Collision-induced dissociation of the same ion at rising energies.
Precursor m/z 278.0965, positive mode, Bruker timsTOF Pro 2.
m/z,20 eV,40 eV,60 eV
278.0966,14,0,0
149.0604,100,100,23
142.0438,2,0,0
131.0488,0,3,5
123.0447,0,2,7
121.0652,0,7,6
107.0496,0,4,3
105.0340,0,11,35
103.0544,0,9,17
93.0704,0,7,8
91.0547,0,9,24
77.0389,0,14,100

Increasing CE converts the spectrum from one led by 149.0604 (C9H9O2+) to one led by 77.0389 (C6H5+).
- Fragmented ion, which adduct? [M+H]+
- Which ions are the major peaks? 149.0604 C9H9O2+; 105.0340 C7H5O+; 103.0544 C8H7+; 91.0547 C7H7+; 77.0389 C6H5+
- Elemental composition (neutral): C13H15N3O2S
- Canonical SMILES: CCc1nsc(NCc2cccc3c2OCCO3)n1
